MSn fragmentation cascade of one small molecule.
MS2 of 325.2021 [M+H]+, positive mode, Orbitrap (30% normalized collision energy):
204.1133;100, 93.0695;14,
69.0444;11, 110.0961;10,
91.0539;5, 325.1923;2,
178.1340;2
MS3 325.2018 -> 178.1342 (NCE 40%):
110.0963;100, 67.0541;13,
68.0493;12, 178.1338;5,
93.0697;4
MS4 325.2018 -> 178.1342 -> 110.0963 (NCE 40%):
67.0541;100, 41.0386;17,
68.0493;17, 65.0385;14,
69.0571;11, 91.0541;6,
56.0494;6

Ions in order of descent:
C19H25N4O+ -(C9H9NO)-> C10H16N3+ -(C3H4N2)-> C7H12N+
{"formula": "C19H24N4O", "smiles": "Cc1ccc(NC(=O)N2C3CCC2CC(n2cccn2)C3)cc1C"}
